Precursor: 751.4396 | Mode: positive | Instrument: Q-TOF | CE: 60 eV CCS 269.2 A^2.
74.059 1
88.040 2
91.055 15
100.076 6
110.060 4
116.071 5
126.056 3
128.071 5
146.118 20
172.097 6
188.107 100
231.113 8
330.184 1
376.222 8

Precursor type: [2M+H]+
Mass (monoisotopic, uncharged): 375.2158
What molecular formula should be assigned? C20H29N3O4
Substructures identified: lactam, urea, benzene ring, morpholine
Structure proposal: CCOCC1CN(C(=O)NC2CC(=O)N(Cc3ccccc3)C2C)CCO1
Annotated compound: N-(1-benzyl-2-methyl-5-oxopyrrolidin-3-yl)-2-(ethoxymethyl)morpholine-4-carboxamide
